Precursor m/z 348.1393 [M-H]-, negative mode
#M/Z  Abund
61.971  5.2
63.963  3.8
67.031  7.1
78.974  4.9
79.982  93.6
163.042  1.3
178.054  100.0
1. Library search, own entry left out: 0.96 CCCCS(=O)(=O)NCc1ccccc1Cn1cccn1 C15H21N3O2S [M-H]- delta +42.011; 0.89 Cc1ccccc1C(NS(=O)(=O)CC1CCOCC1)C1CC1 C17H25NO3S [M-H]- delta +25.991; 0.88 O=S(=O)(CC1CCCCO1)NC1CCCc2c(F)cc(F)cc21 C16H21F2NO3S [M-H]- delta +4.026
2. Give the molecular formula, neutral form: C17H23N3O3S
3. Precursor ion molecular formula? C17H22N3O3S-
4. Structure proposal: n1cccn1Cc1ccccc1CNS(=O)(=O)CCC1CCOC1
5. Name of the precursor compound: 2-(oxolan-3-yl)-N-({2-[(1H-pyrazol-1-yl)methyl]phenyl}methyl)ethane-1-sulfonamide
6. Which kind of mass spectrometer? Bruker timsTOF Pro 2
7. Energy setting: 40 eV
8. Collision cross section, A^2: 183.2
